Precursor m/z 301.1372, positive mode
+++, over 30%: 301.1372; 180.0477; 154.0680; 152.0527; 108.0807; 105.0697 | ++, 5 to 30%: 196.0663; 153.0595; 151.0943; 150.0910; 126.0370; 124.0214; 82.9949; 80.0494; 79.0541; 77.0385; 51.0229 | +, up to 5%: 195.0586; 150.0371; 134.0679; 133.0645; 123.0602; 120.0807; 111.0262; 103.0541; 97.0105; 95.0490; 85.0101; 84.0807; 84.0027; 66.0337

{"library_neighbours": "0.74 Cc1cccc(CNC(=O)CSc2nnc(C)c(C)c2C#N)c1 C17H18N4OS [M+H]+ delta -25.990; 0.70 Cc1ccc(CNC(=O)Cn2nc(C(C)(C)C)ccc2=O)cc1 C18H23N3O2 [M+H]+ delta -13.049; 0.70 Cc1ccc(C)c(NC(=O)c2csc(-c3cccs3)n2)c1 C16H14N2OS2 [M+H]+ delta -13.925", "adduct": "[M+H]+", "candidate_formulas": "C17H20N2OS (+1.0 ppm), C14H18F6 (-4.5 ppm), C8H21ClN6O4 (-4.5 ppm); 16 CHNOPSFCl formulas within 5 ppm", "formula": "C17H20N2OS", "smiles": "Cc1ccc(CNC(=O)c2cc3c(s2)N(C)CCC3)cc1", "name": "7-METHYL-N-[(4-METHYLPHENYL)METHYL]-4H,5H,6H,7H-THIENO[2,3-B]PYRIDINE-2-CARBOXAMIDE", "instrument": "Orbitrap ID-X, MSn scans merged into one pseudo-MS2", "collision_energy": "stepped or merged NCE 20/30/40/60"}
